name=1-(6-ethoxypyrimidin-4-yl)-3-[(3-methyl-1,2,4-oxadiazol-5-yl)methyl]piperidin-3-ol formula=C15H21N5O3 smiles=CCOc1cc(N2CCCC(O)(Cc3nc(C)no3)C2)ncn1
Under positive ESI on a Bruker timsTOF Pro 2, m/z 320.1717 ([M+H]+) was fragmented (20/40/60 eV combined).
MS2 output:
strong (>30%): 190.0981 [C10H12N3O+] 194.0931 [C9H12N3O2+] 320.1726 [C15H22N5O3+]
medium (5-30%): 96.0812 [C6H10N+] 124.0511 [C5H6N3O+] 149.0713 [C8H9N2O+] 205.1090 222.1243 [C11H16N3O2+] 302.1617 [C15H20N5O2+]
weak (<5%): 95.0245 [C4H3N2O+] 111.0922 [C6H11N2+] 122.0604 [C7H8NO+] 138.0669 [C6H8N3O+] 150.0635 177.0712 188.0829 [C10H10N3O+] 218.1297 [C12H16N3O+] 274.1302 [C13H16N5O2+] 292.1412 [C13H18N5O3+]
Ion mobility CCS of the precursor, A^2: 173.2
